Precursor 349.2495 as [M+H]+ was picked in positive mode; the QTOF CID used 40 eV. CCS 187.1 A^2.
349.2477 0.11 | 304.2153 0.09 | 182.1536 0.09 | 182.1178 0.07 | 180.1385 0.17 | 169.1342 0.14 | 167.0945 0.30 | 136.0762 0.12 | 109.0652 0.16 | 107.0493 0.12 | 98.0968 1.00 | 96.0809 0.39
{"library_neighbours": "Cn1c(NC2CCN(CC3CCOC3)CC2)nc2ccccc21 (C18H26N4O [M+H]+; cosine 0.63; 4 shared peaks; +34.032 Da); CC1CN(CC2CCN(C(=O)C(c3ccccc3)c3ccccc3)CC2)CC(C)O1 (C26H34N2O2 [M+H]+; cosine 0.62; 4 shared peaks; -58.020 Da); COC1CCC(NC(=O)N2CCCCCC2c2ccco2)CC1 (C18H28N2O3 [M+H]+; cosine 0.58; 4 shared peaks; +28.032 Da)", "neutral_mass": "348.2413", "candidate_formulas": "C13H32N8OS (+0.7 ppm), C20H32N2O3 (+2.7 ppm), C20H32F4 (-5.1 ppm), C20H35ClF2 (+7.7 ppm), C25H32O (-8.9 ppm); 17 CHNOPSFCl formulas within 10 ppm", "formula": "C20H32N2O3", "precursor_ion": "C20H33N2O3+", "fragments": "180.1385 C11H18NO+, 169.1342 C9H17N2O+, 167.0945 C9H13NO2+, 136.0762 C8H10NO+, 109.0652 C7H9O+, 107.0493 C7H7O+, 98.0968 C6H12N+, 96.0809 C6H10N+", "groups": "amide; tertiary amine; piperidine; morpholine; furan", "smiles": "Cc1ccc(C2CN(CC3CCN(C(=O)C(C)(C)C)CC3)CCO2)o1"}
